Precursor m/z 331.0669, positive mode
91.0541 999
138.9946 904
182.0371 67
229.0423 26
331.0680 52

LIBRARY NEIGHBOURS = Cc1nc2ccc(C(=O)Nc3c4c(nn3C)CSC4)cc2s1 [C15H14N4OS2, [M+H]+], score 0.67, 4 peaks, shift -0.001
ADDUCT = [M+H]+
CANDIDATE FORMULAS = C17H15ClN2OS (+0.8 ppm), C8H15ClF4N2O5 (-2.8 ppm), C15H14N4OS2 (-3.9 ppm); 49 CHNOPSFCl formulas within 5 ppm
FORMULA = C17H15ClN2OS
FRAGMENTS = 182.0371 C9H9ClNO+; 138.9946 C7H4ClO+; 91.0541 C7H7+
DIAGNOSTIC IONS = 91.0541 = benzyl/tropylium
GROUPS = amide; thioether; benzene ring; aryl chloride
SMILES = O=C(c1ccccc1Cl)N1CCN=C1SCc1ccccc1
INSTRUMENT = Orbitrap ID-X
COLLISION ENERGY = NCE 30
